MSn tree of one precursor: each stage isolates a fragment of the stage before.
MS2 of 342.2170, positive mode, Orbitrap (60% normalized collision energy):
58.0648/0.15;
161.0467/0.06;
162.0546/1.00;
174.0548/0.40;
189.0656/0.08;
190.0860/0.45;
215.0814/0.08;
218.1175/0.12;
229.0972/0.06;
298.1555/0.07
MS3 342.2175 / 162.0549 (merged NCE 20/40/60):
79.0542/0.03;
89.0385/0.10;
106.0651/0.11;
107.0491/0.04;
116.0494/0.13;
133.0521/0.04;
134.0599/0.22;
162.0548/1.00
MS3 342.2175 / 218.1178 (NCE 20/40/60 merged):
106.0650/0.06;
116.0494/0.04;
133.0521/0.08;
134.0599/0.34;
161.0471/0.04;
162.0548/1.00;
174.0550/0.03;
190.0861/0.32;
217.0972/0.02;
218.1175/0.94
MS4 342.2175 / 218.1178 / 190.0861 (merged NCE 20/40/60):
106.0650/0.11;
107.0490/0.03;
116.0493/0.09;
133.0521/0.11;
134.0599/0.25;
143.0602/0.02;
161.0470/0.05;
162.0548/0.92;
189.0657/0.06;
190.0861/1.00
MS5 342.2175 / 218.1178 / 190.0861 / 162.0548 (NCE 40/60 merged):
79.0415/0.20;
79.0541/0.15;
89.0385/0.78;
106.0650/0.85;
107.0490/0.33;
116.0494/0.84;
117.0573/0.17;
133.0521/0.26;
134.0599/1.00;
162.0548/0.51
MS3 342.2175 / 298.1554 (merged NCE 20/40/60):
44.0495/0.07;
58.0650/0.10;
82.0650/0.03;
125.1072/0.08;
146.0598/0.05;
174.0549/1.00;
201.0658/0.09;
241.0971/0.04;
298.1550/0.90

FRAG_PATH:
C20H28N3O2+, minus C7H12N2 gives C13H16NO2+, minus C2H4 gives C11H12NO2+, minus C2H4 gives C9H8NO2+
C20H28N3O2+, minus C3H8 gives C17H20N3O2+
ADDUCT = [M+H]+
FORMULA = C20H27N3O2
SMILES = CCOc1cc2nccc(N3CC4CN(C)CC4C3)c2cc1OCC
